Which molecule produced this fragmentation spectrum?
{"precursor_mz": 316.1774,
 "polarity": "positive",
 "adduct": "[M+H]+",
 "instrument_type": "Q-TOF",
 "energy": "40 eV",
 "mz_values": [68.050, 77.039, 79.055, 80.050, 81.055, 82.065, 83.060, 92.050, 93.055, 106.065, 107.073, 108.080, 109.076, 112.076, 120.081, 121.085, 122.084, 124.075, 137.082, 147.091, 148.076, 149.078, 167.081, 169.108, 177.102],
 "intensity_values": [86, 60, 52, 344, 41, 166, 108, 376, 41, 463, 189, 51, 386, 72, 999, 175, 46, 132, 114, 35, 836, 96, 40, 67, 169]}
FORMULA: C16H21N5O2
GROUPS: amide; methoxy; pyridine; pyrrolidine
SMILES: COC1CN(C(=O)CCc2cncc(C)c2)CC1c1c[nH]nn1
